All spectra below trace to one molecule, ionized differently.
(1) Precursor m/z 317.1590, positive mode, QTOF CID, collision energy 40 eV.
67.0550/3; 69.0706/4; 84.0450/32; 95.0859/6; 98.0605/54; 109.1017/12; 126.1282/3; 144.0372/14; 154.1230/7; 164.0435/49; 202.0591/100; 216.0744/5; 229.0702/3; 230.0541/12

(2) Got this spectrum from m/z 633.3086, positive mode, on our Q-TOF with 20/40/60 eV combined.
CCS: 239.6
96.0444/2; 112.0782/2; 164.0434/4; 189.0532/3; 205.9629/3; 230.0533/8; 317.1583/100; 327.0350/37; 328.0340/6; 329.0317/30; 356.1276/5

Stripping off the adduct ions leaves 316.1517 from 317.1590 as [M+H]+; 316.1507 from 633.3086 as [2M+H]+.
1. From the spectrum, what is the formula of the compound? C14H19F3N4O
2. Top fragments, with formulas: from the [M+H]+ precursor, 202.0591 C8H7F3N3+, 164.0435 C5H5F3N3+, 144.0372 C5H4F2N3+, 98.0605 C5H8NO+, 84.0450 C4H6NO+
3. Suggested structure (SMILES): CC(C)(C)C1NC(=O)CCC1Nc1nccc(C(F)(F)F)n1
